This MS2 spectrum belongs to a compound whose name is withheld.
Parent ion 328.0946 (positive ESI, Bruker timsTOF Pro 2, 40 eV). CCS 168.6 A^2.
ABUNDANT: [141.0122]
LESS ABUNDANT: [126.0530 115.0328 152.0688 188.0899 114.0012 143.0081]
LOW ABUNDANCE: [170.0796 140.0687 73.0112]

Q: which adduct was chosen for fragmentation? [M+H]+
Enter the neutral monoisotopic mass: 327.0864
Looking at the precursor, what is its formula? C11H17F3N3O3S+
Can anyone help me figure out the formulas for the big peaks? 170.0796 C6H11F3NO+, 152.0688 C6H9F3N+, 141.0122 C5H5N2OS+, 126.0530 C4H7F3N+, 115.0328 C4H7N2S+
State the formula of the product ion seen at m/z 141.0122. C5H5N2OS+
If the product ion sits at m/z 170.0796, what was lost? C5H6N2O2S
Deduce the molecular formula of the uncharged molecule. C11H16F3N3O3S
What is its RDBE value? 4
Functional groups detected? alcohol, urea, thiazole, trifluoromethyl
In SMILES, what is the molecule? Cc1csc(NC(=O)N(CCC(F)(F)F)CC(O)CO)n1
